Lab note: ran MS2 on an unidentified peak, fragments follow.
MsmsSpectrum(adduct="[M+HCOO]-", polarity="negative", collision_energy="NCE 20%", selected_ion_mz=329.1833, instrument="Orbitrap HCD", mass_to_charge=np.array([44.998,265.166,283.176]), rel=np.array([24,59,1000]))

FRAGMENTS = 283.176 C13H23N4O3-; 265.166 C13H21N4O2-
FORMULA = C13H24N4O3
RDBE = 4
CLASS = Organic acids and derivatives > Carboxylic acids and derivatives > Amino acids, peptides, and analogues
NAME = Melanostatin
SMILES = CC(C)CC(NC(=O)C1CCCN1)C(=O)NCC(N)=O
